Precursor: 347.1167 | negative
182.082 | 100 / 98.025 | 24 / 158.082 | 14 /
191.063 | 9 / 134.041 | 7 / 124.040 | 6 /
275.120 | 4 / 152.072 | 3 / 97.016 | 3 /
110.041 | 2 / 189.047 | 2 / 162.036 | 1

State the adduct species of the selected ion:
[M-H]-
What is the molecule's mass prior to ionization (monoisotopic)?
348.1234
Write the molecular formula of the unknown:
C16H17FN4O4
Fragment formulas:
158.082 C7H12NO3-; 152.072 C8H10NO2-; 124.040 C6H6NO2-; 98.025 C4H4NO2-
Notes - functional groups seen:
carboxylic acid, amide, benzene ring, aryl fluoride
Deduced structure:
O=C(O)CN(C(=O)c1cn(-c2ccc(F)cc2)nn1)C1CCOCC1
Instrument:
Bruker timsTOF Pro 2
Collision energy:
40 eV
Collision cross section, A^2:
242.4
